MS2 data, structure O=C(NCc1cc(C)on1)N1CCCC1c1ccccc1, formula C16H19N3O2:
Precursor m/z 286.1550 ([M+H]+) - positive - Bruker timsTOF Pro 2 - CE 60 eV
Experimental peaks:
```text
77.039; 0.057 (C6H5+)
91.055; 1.000 (C7H7+)
96.045; 0.024 (C5H6NO+)
103.055; 0.050 (C8H7+)
105.034; 0.022
115.055; 0.122 (C9H7+)
116.062; 0.190 (C9H8+)
128.062; 0.065 (C10H8+)
129.070; 0.095 (C10H9+)
131.086; 0.096 (C10H11+)
```
CCS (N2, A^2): 165.2
